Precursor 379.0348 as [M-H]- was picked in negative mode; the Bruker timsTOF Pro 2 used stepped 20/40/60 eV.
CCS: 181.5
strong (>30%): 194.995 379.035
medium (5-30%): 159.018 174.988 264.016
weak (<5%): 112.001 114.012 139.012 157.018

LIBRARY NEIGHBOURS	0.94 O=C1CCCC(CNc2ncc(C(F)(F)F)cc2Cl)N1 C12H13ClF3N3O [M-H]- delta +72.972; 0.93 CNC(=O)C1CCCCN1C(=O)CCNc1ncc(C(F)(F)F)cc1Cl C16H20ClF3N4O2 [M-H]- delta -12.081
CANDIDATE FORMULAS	C14H13Cl2F3N4O (+0.6 ppm), C13H15F2N2O5PS (+3.5 ppm), C13H13ClN8S2 (+7.3 ppm), C14H12F4N2O4S (-8.7 ppm); 198 CHNOPSFCl formulas within 10 ppm
FORMULA	C14H13Cl2F3N4O
FRAGMENTS	194.995 C6H3ClF3N2-, 174.988 C6H2ClF2N2-, 159.018 C6H2F3N2-
SMILES	c1(C(F)(F)F)cnc(NCCNC(=O)c2cc(Cl)cn2C)c(Cl)c1
